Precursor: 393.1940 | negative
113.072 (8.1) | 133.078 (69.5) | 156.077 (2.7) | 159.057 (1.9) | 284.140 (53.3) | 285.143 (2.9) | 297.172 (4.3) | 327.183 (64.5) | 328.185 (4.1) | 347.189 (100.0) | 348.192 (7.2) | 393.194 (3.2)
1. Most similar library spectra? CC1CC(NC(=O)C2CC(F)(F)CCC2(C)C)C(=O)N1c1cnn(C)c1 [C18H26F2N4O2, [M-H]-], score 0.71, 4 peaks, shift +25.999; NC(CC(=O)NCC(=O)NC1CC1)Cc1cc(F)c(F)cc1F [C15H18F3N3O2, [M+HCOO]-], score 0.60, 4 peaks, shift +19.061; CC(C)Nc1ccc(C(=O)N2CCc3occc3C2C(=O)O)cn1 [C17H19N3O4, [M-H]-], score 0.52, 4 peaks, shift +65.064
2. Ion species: [M+HCOO]-
3. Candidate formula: C18H25FN4O2
4. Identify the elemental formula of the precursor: C19H26FN4O4-
5. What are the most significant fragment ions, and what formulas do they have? 347.189 C18H24FN4O2-; 327.183 C18H23N4O2-; 133.078 C5H10FN2O-
6. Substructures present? amide, urea, benzene ring, indole
7. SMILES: Cc1ccc2c(CCNC(=O)NC(C)C(=O)NCCF)cn(C)c2c1
8. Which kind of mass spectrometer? Bruker timsTOF Pro 2
9. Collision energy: 20/40/60 eV combined
10. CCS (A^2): 195.6
